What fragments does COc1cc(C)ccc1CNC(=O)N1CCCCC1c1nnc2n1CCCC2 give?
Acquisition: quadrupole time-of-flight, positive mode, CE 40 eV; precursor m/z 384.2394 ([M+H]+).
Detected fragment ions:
strong (>30%): 124.088 [C6H10N3+]
medium (5-30%): 84.081 [C5H10N+] 135.081 [C9H11O+]
weak (<5%): 105.071 [C8H9+] 233.141 [C12H17N4O+]
